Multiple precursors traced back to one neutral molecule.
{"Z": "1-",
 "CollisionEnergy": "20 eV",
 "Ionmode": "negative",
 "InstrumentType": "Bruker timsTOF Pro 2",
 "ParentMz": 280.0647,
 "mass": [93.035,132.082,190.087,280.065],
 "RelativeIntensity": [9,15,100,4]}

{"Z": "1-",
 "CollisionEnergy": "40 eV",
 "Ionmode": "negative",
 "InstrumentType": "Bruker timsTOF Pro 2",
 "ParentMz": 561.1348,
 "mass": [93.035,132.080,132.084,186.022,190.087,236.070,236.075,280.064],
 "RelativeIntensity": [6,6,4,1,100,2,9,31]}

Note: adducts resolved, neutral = 281.0720 from 280.0647 as [M-H]-, 281.0710 from 561.1348 as [2M-H]-.
Best-fit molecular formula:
C13H15NO4S
Top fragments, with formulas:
from the [2M-H]- precursor, 280.064 C13H14NO4S-; 236.075 C12H14NO2S-; 190.087 C11H12NO2-; 132.080 C9H10N-; 93.035 C6H5O-
Which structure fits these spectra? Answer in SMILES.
O=C(COc1ccccc1)NC1(C(=O)O)CCSC1
